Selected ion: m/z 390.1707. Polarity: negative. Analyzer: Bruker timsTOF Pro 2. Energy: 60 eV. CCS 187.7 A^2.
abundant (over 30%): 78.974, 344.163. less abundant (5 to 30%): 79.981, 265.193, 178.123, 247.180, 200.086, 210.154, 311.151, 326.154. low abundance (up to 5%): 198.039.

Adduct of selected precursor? [M+HCOO]-. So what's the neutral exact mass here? 345.1722. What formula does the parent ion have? C16H28N3O6S-. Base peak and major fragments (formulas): 344.163 C15H26N3O4S-; 326.154 C15H24N3O3S-; 265.193 C15H25N2O2-; 247.180 C15H23N2O-; 200.086 C8H14N3OS-; 178.123 C11H16NO-; 79.981 H2NO2S-; 78.974 HNO2S-. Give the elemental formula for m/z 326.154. C15H24N3O3S-. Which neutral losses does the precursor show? CH2O2 (formic acid from the adduct) to 344.163. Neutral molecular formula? C15H27N3O4S. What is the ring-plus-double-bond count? 4. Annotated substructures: amide, sulfonamide, piperidine, pyrrolidine. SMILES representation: C1(C(=O)N2CCC3(CCOCC3)C2C)CCN(S(N)(=O)=O)CC1.
